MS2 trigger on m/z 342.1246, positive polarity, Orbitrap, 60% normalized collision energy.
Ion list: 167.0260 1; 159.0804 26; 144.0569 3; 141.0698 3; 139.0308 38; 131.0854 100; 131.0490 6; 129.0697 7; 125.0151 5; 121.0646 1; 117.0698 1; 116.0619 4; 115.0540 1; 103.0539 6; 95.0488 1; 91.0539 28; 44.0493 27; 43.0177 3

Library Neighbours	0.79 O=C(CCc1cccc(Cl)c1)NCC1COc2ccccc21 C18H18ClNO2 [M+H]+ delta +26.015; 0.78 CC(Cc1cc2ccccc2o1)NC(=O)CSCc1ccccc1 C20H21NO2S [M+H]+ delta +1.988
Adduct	[M+H]+
Neutral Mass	341.1183
Candidate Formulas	C15H21Cl2N5 (-0.2 ppm), C20H20ClNO2 (-2.7 ppm), C13H25ClFN3S2 (+3.2 ppm); 33 CHNOPSFCl formulas within 5 ppm
Formula	C20H20ClNO2
Precursor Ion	C20H21ClNO2+
Fragments	159.0804 C11H11O+; 139.0308 C8H8Cl+; 131.0854 C10H11+; 131.0490 C9H7O+; 129.0697 C10H9+; 103.0539 C8H7+; 91.0539 C7H7+; 44.0493 C2H6N+
Name	N-[1-(1-benzofuran-2-yl)propan-2-yl]-3-(3-chlorophenyl)propanamide
Smiles	CC(Cc1cc2ccccc2o1)NC(=O)CCc1cccc(Cl)c1
